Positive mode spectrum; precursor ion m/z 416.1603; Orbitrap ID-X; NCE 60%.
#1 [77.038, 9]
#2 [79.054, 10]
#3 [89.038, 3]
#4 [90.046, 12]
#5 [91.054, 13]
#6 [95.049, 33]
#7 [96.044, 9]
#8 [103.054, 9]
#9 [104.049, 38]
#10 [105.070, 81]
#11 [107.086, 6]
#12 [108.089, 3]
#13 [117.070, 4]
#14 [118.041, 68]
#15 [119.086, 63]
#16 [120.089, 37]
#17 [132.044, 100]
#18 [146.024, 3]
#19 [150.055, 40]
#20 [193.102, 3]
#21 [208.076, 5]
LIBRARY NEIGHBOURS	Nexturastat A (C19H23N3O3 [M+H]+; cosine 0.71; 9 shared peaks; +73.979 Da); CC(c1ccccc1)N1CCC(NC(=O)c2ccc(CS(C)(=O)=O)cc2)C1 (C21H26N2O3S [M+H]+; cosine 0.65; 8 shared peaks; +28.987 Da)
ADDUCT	[M+H]+
NEUTRAL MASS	415.1532
FORMULA	C24H21N3O4
DIAGNOSTIC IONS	91.054 = benzyl/tropylium; 77.038 = phenyl
SMILES	O=C(NO)c1ccc(Cn2c(=O)n(CCc3ccccc3)c(=O)c3ccccc32)cc1
